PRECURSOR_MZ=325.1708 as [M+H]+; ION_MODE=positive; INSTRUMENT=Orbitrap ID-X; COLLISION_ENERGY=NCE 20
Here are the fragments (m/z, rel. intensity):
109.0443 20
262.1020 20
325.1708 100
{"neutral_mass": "324.1638", "precursor_ion": "C20H22FN2O+", "fragments": "262.1020 C18H13FN+; 109.0443 C7H6F+", "diagnostic_ions": "109.0443 = fluorobenzyl", "formula": "C20H21FN2O", "rdbe": "11", "class": "Phenylbutylamines", "groups": "tertiary amine, nitrile, benzene ring, aryl fluoride", "smiles": "CN(C)CCCC1(c2ccc(F)cc2)OCc2cc(C#N)ccc21", "name": "Escitalopram"}
